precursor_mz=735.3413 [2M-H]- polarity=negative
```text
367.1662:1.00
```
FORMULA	C21H24N2O4
PRECURSOR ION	C42H47N4O8-
INSTRUMENT	Bruker timsTOF Pro 2
COLLISION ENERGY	20 eV
CCS	264.8
